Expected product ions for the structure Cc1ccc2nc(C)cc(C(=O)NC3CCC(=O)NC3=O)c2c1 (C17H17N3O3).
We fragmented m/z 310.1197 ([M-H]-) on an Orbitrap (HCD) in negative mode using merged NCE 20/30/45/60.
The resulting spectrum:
310.1191 = 100 = C17H16N3O3-, 41.9981 = 26 = CNO-, 156.0812 = 24 = C11H10N-, 82.0293 = 15 = C4H4NO-,
128.0348 = 8, 239.1184 = 6 = C15H15N2O-, 199.0869 = 3 = C12H11N2O-, 110.0242 = 2 = C5H4NO2-,
267.1131 = 2 = C16H15N2O2-
